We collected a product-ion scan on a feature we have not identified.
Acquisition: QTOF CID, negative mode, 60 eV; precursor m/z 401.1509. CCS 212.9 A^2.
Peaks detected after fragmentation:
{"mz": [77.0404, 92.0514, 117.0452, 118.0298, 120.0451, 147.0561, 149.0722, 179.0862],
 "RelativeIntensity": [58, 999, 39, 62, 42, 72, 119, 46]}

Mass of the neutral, [M-H]- basis: 401.1509 + 1.0073 = 402.1582 Da
137 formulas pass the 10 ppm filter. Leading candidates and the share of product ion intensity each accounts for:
C24H22N2O4 +0.5 ppm, 100%
C17H22N8O2S -1.2 ppm, 100%
C17H19F5N6 -2.4 ppm, 100%
C25H18N6 -2.8 ppm, 100%
Product-ion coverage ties C24H22N2O4 with C25H18N6; formula assigned as C24H22N2O4 (+0.5 ppm, RDBE 15).
Assigned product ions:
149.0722 C8H9N2O-, loss of C16H12O3
147.0561 C8H7N2O-, loss of C16H14O3
118.0298 C7H4NO-, loss of C17H17NO3
92.0514 C6H6N-, loss of C18H15NO4
77.0404 C6H5-, loss of C18H16N2O4
Proposed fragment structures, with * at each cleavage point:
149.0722 *CNC(=O)c1ccc(N*)cc1
147.0561 *CNC(=O)c1ccc(N*)cc1
92.0514 *Nc1ccc(*)cc1
77.0404 *c1ccccc1
Formula C24H22N2O4 - structure O=C(O)CNC(=O)c1ccc(NC(=O)c2ccccc2CCc2ccccc2)cc1.
